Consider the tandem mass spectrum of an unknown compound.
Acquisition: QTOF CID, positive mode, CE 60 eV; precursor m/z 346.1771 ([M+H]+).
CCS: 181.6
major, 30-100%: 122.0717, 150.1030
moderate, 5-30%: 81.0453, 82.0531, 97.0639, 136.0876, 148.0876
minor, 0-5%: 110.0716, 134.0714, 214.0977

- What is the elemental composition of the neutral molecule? C18H23N3O4
- Putative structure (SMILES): CCOc1ccccc1OCc1nnc2n1CCC(C(=O)OC)CC2
- Compound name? methyl 3-[(2-ethoxyphenoxy)methyl]-5H,6H,7H,8H,9H-[1,2,4]triazolo[4,3-a]azepine-7-carboxylate
